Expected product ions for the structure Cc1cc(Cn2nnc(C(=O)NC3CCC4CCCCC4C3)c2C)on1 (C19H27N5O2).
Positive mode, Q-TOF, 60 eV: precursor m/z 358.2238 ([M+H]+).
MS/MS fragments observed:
# mass/charge;Height
77.0387;3
79.0544;11
80.0495;4
81.0702;33
82.0286;3
93.0703;3
95.0857;31
96.0446;100
108.0444;3
137.0720;3
